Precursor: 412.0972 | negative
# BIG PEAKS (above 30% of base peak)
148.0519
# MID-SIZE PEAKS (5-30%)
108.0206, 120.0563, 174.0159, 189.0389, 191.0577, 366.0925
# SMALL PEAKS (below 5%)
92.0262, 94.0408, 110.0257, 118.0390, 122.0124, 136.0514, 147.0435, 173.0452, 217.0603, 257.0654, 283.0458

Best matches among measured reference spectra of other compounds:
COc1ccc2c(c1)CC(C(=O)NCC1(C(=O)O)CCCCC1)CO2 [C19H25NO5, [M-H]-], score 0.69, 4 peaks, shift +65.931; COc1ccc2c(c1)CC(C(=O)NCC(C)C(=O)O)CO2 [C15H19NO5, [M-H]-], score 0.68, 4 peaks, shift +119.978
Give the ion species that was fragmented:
[M+HCOO]-
Neutral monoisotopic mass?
367.1005
Formulas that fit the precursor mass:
C14H12F3N7O2 (-4.0 ppm), C11H24ClF2N3O2S2 (+6.4 ppm), C9H15F6N7S (-6.5 ppm), C12H17F3N5O3P (-8.5 ppm); 116 CHNOPSFCl formulas within 10 ppm
Predicted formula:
C14H12F3N7O2
Best-matching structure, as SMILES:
Cn1cc(-c2noc(C3CC(=O)N(c4cn[nH]c4)C3)n2)c(C(F)(F)F)n1
Which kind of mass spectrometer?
Bruker timsTOF Pro 2
Energy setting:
40 eV
Collision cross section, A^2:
187.9
